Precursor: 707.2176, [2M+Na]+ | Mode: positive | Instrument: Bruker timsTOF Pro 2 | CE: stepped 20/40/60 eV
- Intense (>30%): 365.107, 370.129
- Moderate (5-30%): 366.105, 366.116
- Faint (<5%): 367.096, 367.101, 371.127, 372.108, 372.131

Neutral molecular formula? C17H18N4O2S.
